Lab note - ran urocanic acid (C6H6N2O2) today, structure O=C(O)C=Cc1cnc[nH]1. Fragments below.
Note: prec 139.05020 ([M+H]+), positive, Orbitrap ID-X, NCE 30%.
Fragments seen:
(93.04463 24) [C5H5N2+]  (121.03957 100) [C6H5N2O+]
